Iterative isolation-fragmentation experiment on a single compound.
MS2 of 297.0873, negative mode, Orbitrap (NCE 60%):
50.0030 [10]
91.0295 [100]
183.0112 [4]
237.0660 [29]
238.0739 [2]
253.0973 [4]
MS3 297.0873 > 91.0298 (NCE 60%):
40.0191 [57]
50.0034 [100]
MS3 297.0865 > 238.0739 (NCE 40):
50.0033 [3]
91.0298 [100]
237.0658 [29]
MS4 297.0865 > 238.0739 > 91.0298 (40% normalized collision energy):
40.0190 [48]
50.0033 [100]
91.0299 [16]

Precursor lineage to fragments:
C16H13N2O4- -(C2H3O2)-> C14H10N2O2-
Adduct: [M-H]-
Formula: C16H14N2O4
Class: Benzopyrans / 1-benzopyrans
Smiles: c1(C(C)C)ccc2oc3nc(N)c(C(=O)O)cc3c(=O)c2c1
Name: amlexanox
